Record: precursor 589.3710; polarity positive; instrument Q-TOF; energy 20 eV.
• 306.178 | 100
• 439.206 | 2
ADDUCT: [2M+Na]+
FORMULA: C14H25N3O3
